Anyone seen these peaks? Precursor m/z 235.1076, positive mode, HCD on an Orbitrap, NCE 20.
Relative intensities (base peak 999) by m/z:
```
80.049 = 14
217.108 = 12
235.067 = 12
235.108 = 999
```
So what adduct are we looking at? [M+H]+
Neutral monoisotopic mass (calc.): 234.1004
Anyone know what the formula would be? C12H14N2O3
Parent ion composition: C12H15N2O3+
What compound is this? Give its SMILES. O=C(O)C1CCCN(C(=O)c2ccncc2)C1
